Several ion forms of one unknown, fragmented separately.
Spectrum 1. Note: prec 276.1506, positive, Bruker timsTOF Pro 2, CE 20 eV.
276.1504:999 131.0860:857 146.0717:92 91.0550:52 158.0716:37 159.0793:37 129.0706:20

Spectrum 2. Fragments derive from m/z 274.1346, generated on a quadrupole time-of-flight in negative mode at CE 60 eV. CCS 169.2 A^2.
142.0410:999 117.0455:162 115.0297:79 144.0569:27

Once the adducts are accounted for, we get 275.1433 from 276.1506 as [M+H]+; 275.1419 from 274.1346 as [M-H]-.
- Based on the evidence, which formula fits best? C18H17N3
- Give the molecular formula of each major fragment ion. from the [M-H]- precursor, 142.0410 C8H4N3-
- Inferred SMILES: c1ccc(C(Nc2ncnc3ccccc23)C2CC2)cc1
